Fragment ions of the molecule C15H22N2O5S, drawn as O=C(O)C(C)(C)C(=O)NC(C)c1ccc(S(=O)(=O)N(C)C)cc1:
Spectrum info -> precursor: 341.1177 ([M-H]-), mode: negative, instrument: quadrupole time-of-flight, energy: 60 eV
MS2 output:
76.032, 5 (C6H4-) | 108.012, 7 (C2H6NO2S-) | 118.030, 28 | 118.066, 62 (C8H8N-) | 119.037, 7 | 120.046, 5 (C7H6NO-) | 134.061, 28 | 139.994, 10 (C6H4O2S-) | 147.033, 2 | 174.093, 14 (C11H12NO-) | 182.030, 11 | 190.088, 100 (C11H12NO2-)
